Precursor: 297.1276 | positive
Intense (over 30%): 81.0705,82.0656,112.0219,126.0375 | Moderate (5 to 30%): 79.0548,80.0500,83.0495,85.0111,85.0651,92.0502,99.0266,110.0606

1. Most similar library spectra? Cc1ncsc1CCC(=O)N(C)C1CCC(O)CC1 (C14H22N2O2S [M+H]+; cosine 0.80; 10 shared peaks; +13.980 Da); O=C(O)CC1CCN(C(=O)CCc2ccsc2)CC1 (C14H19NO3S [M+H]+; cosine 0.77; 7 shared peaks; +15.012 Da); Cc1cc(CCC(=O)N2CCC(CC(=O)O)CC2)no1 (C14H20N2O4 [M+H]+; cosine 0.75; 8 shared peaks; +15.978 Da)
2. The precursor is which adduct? [M+H]+
3. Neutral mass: 296.1195
4. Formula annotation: C14H20N2O3S
5. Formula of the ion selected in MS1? C14H21N2O3S+
6. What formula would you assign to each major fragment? 126.0375 C6H8NS+, 112.0219 C5H6NS+, 82.0656 C5H8N+
7. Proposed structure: Cc1ncsc1CCC(=O)N1CCC(CC(=O)O)CC1
8. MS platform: Bruker timsTOF Pro 2
9. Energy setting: 60 eV
